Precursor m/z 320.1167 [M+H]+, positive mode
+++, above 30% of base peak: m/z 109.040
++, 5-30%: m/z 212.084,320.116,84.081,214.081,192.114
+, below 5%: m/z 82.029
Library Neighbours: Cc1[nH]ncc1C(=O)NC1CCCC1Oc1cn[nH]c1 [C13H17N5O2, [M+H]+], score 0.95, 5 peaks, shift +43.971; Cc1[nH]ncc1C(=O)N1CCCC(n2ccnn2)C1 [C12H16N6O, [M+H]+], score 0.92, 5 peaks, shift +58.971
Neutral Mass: 319.1088
Candidate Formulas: C16H18ClN3O2 (+2.1 ppm), C14H23ClNO3P (-3.1 ppm), C14H17ClF3N3 (+9.8 ppm); 55 CHNOPSFCl formulas within 10 ppm
Formula: C16H18ClN3O2
Fragments: 212.084 C11H15ClNO+, 192.114 C10H14N3O+, 109.040 C5H5N2O+, 84.081 C5H10N+
Smiles: Cc1[nH]ncc1C(=O)N1CCC(Oc2ccccc2Cl)CC1
Instrument: Bruker timsTOF Pro 2
Collision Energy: stepped 20/40/60 eV
Ccs: 175.7
